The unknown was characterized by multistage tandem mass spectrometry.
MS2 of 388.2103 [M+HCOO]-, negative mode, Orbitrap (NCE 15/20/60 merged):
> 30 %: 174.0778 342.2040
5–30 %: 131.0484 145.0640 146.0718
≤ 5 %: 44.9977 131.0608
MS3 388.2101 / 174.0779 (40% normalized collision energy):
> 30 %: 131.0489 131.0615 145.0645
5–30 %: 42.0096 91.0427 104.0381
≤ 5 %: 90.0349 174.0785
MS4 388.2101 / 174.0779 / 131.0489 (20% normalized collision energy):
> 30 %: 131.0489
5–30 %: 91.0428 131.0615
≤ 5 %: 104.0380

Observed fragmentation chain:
C18H26N7O3-, minus C10H18N2O3 gives C8H8N5-, minus CH3N2 gives C7H5N3-
FORMULA: C17H25N7O
SMILES: Cc1nnnn1-c1cccc(NC(=O)NCCN2CCC(C)CC2)c1
